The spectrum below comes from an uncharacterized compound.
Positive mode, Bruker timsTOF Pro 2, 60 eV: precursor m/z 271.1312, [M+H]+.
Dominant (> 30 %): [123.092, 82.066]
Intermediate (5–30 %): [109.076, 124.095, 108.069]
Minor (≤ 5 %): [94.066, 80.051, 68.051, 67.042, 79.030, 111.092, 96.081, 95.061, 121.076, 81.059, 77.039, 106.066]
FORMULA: C13H14N6O
GROUPS: pyrazole
NAME: 2-{5-[(1,3,5-trimethyl-1H-pyrazol-4-yl)methyl]-1,2,4-oxadiazol-3-yl}pyrazine
SMILES: Cc1nn(C)c(C)c1Cc1nc(-c2cnccn2)no1
